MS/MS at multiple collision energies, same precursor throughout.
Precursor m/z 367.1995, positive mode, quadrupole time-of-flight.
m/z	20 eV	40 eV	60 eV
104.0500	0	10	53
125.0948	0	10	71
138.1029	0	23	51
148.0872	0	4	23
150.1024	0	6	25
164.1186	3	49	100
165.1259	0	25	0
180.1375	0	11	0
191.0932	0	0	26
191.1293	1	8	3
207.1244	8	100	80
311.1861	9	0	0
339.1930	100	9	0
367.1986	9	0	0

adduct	[M+H]+
fragments	207.1244 C10H15N4O+; 191.0932 C9H11N4O+; 164.1186 C9H14N3+; 150.1024 C8H12N3+; 148.0872 C8H10N3+; 138.1029 C7H12N3+
formula	C18H22N8O
smiles	CC(C)c1nnc2n1CC(NC(=O)Cn1nnc(-c3ccccc3)n1)CC2
